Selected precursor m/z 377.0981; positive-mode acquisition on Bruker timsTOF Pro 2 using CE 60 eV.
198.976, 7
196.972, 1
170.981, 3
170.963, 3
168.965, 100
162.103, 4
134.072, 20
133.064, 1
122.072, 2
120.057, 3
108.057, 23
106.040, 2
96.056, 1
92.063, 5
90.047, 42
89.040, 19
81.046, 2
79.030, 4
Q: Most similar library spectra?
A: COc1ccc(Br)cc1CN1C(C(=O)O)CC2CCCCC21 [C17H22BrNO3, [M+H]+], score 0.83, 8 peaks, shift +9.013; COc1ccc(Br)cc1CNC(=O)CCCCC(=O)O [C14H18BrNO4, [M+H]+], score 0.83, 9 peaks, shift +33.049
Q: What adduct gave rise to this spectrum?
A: [M+H]+
Q: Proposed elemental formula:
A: C17H21BrN4O
Q: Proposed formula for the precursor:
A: C17H22BrN4O+
Q: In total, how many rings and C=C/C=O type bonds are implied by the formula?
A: 9
Q: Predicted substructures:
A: methoxy, secondary amine, benzene ring, piperidine, pyrimidine, aryl bromide
Q: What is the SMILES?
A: COc1ccc(Br)cc1CNC1CCN(c2ncccn2)CC1
